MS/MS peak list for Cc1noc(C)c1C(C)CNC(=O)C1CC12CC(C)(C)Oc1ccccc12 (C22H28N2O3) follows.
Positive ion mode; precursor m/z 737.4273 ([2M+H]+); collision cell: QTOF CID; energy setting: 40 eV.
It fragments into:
TALL [above 30% of base peak]:
369.2177
MEDIUM [5-30%]:
155.1192
SHORT [below 5%]:
215.1073
Collision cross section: 254.2
